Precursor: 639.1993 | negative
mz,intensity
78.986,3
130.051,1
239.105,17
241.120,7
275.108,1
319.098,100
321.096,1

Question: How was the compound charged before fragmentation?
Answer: [2M-H]-
Question: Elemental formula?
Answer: C12H20N2O6S
Question: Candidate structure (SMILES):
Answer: CS(=O)(=O)N1CCCCC1C(=O)N1CCOC(C(=O)O)C1
Question: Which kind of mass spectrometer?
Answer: Bruker timsTOF Pro 2
Question: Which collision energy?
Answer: 40 eV
Question: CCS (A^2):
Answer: 237.3
